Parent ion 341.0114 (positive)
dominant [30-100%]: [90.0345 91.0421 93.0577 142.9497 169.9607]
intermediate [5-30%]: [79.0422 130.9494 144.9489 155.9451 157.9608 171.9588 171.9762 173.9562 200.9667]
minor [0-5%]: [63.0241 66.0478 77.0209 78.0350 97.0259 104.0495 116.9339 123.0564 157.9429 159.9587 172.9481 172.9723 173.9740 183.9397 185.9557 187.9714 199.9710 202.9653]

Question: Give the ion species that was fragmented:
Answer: [M+H]+
Question: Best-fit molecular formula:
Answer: C11H12BrF3N2O2
Question: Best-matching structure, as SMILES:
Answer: COc1ncc(Br)cc1CNC(=O)C(C)C(F)(F)F
Question: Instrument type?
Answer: Bruker timsTOF Pro 2
Question: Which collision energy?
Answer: 60 eV
Question: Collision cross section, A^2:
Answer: 160.7
